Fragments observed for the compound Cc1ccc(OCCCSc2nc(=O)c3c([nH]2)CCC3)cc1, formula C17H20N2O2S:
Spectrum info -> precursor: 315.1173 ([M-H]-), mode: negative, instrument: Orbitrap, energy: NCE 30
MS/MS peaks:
INTENSE (>30%): [107.050 [C7H7O-]]
MODERATE (5-30%): [167.028 [C7H7N2OS-] 207.059 [C10H11N2OS-]]
FAINT (<5%): [57.975]
